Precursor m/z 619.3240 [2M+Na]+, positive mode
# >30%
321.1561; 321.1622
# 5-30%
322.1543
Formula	C18H22N2O2
Instrument	Bruker timsTOF Pro 2
Collision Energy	60 eV
Ccs	245.0
